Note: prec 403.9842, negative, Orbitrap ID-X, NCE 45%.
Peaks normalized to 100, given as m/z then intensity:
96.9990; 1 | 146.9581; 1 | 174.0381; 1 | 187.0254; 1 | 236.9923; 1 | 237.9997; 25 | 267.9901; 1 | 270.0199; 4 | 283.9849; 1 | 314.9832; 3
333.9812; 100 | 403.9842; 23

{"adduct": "[M-H]-", "formula": "C13H9F6NO3S2", "class": "Sulfanilides", "smiles": "O=S(=O)(Nc1ccc(C(O)(C(F)(F)F)C(F)(F)F)cc1)c1cccs1"}
